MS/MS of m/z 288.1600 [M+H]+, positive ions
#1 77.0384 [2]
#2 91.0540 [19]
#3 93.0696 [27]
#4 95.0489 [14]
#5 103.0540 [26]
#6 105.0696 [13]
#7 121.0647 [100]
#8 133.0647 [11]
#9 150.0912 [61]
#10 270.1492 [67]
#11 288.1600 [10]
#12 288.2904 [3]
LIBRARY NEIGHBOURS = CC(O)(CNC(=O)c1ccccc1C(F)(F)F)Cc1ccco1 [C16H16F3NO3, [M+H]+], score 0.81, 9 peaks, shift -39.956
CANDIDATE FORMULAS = C10H21N7OS (-0.4 ppm), C9H23ClFN5O2 (+1.0 ppm), C17H21NO3 (+2.0 ppm), C7H19F2N7O3 (+3.4 ppm), C7H22FN7O2S (-4.3 ppm); 10 CHNOPSFCl formulas within 5 ppm
FORMULA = C17H21NO3
FRAGMENTS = 270.1492 C17H20NO2+, 150.0912 C9H12NO+, 121.0647 C8H9O+, 103.0540 C8H7+, 93.0696 C7H9+
NEUTRAL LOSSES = H2O (water) to 270.1492
CLASS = Benzene and substituted derivatives / Phenethylamines
SMILES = CC(NCCc1ccc(O)cc1)C(O)c1ccc(O)cc1
NAME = ritodrine
INSTRUMENT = Orbitrap ID-X
COLLISION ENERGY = stepped or merged NCE 20/30/60
